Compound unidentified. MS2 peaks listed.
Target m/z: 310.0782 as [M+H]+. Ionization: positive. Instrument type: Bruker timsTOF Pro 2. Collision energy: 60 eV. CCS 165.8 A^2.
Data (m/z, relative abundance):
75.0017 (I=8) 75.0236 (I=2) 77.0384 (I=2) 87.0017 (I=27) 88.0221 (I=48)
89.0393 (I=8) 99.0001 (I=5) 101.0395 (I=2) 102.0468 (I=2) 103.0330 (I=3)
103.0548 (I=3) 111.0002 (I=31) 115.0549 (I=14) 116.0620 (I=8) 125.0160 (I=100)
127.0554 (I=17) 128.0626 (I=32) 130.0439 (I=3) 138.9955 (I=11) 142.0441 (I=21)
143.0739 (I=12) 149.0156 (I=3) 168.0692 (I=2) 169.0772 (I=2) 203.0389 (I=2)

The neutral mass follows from [M+H]+ as 310.0782 - 1.0073 = 309.0709 Da.
Of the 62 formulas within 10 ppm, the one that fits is C14H16ClN3OS (+2.1 ppm, RDBE 8).
Interpreting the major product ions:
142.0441 C5H8N3S+, loss of C9H9ClO
128.0626 C10H8+, loss of C4H9ClN3OS
127.0554 C10H7+, loss of C4H10ClN3OS
125.0160 C7H6Cl+, loss of C7H11N3OS; chlorobenzyl
115.0549 C9H7+, loss of C5H10ClN3OS
111.0002 C6H4Cl+, loss of C8H13N3OS
87.0017 C2H3N2S+, loss of C12H14ClNO
Possible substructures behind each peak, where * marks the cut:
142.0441 *CN(*)c1nc(CC)ns1
125.0160 *C(*)c1ccc(Cl)cc1
111.0002 *c1ccc(Cl)cc1
87.0017 *c1nsc(*)n1
Match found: C14H16ClN3OS / c1cc(C2C(O)CCN2c2nc(CC)ns2)ccc1Cl
